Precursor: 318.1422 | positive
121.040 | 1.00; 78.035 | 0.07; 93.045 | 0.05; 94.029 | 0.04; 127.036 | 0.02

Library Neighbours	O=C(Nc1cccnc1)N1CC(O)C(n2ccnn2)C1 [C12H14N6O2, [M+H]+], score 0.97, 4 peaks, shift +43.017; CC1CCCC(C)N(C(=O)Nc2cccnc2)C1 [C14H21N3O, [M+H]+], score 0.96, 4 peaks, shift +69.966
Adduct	[M+H]+
Neutral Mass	317.1340
Candidate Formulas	C10H24ClN3O6 (-1.4 ppm), C16H22ClF2NO (-2.8 ppm), C17H17F2N3O (+3.0 ppm), C20H16FN3 (+6.6 ppm), C10H23NO10 (+8.6 ppm); 38 CHNOPSFCl formulas within 10 ppm
Formula	C17H17F2N3O
Smiles	c1ccncc1NC(=O)N1CCC(c2ccc(F)c(F)c2)CC1
Instrument	Bruker timsTOF Pro 2
Collision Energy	60 eV
Ccs	182.6
